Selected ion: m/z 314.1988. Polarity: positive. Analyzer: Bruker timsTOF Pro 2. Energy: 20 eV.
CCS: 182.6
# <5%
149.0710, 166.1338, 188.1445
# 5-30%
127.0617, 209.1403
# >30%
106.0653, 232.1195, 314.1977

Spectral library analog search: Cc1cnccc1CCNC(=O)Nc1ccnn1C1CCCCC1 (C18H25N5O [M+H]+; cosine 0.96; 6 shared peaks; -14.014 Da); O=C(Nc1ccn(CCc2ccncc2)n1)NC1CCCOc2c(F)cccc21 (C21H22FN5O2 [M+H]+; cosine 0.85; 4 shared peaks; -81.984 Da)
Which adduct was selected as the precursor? [M+H]+
Formula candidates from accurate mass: C15H28N3O2P (-1.2 ppm), C17H23N5O (+4.0 ppm), C16H27NO5 (+8.3 ppm); 15 CHNOPSFCl formulas within 10 ppm
Which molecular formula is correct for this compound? C17H23N5O
Ion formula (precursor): C17H24N5O+
Write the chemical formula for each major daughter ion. 232.1195 C11H14N5O+; 127.0617 C4H7N4O+; 106.0653 C7H8N+
SMILES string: O=C(NCCc1ccncc1)Nc1ccnn1C1CCCCC1
